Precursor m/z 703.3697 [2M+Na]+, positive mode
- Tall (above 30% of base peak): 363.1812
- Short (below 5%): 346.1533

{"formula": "C19H24N4O2", "instrument": "Bruker timsTOF Pro 2", "collision_energy": "stepped 20/40/60 eV", "ccs": "269.2"}
